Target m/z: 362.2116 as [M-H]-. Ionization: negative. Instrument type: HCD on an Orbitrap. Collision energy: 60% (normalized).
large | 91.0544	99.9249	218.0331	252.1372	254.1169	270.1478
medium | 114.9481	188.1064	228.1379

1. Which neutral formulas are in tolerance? C24H29NO2 (-2.6 ppm), C11H28F3N7O3 (-4.7 ppm), C20H25N7 (+4.8 ppm); 16 CHNOPSFCl formulas within 5 ppm
2. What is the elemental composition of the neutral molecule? C24H29NO2
3. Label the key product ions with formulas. 270.1478 C17H20NO2-, 254.1169 C16H16NO2-, 252.1372 C17H18NO-, 228.1379 C15H18NO-, 188.1064 C12H14NO-, 91.0544 C7H7-
4. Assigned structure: CC1(C)CC(=O)C2=C(C1)NC1=C(C(=O)CC(C)(C)C1)C2Cc1ccccc1
5. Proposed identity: 9-Benzyl-3,3,6,6-tetramethyl-3,4,6,7,9,10-hexahydro-1,8(2H,5H)-acridinedione
